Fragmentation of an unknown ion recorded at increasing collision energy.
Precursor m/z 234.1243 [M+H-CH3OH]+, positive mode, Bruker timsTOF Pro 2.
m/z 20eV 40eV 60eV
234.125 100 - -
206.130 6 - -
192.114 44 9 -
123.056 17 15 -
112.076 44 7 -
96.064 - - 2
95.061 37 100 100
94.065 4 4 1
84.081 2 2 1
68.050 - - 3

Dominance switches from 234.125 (C12H16N3O2+) to 95.061 (C5H7N2+) across the collision energy range.
1. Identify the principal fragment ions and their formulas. 192.114 C10H14N3O+; 123.056 C6H7N2O+; 112.076 C6H10NO+; 95.061 C5H7N2+
2. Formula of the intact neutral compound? C13H19N3O3
3. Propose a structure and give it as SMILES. COC(C(=O)N1CCC2CC2(O)C1)c1cnn(C)c1
